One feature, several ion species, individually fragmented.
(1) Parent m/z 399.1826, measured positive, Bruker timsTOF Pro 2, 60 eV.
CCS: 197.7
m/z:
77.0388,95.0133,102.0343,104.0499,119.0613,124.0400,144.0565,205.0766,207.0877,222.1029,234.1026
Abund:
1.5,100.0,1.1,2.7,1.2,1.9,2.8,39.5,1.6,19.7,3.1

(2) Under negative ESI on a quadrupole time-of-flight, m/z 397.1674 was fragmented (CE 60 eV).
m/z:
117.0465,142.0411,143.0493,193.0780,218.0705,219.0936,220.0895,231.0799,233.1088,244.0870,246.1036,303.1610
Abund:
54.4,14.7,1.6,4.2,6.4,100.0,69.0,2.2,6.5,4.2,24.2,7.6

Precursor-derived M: 398.1753 from 399.1826 as [M+H]+; 398.1747 from 397.1674 as [M-H]-.
Which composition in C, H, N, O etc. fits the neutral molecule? C24H22N4O2. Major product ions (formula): from the [M+H]+ precursor, 234.1026 C15H12N3+, 222.1029 C14H12N3+, 205.0766 C14H9N2+, 95.0133 C5H3O2+. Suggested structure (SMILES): c12ccccc1c(NC1CCN(C(=O)c3ccco3)CC1)nc(-c1ccccc1)n2. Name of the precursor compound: N-[1-(furan-2-carbonyl)piperidin-4-yl]-2-phenylquinazolin-4-amine.
